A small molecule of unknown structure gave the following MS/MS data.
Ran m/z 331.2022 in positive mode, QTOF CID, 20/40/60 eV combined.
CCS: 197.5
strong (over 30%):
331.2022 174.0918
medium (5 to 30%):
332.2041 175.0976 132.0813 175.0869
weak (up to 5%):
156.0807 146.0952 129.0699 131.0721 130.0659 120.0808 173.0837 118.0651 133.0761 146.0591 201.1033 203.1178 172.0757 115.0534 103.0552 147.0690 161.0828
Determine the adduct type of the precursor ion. [M+H]+
Suggest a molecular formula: C19H26N2O3
Inferred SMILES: CC(NC(=O)COC1CCCCC1)c1ccc2c(c1)CCC(=O)N2
What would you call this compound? 2-(cyclohexyloxy)-N-[1-(2-oxo-1,2,3,4-tetrahydroquinolin-6-yl)ethyl]acetamide
